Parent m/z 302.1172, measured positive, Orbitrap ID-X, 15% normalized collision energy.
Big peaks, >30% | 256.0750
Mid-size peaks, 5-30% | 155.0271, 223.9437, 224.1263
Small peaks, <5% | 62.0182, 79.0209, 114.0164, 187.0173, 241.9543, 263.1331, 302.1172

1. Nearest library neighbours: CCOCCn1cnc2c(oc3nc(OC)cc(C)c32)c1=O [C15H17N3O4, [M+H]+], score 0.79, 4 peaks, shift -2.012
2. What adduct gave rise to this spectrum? [M+H]+
3. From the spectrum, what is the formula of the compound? C12H19N3O4S
4. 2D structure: CCOC(=O)c1c(S(=O)(=O)N2CCCC2)nn(C)c1C
